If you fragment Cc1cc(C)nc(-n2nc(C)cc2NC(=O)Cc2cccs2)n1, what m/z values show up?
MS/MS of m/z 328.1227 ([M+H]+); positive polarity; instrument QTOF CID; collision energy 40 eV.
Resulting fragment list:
S, over 30% at m/z 204.125 [C10H14N5+], 97.011 [C5H5S+].
M, 5 to 30% at m/z 123.080, 230.104 [C11H12N5O+].
W, up to 5% at m/z 187.099 [C10H11N4+], 136.089, 163.100, 107.061 [C6H7N2+], 125.071, 96.069.
Collision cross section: 174.3
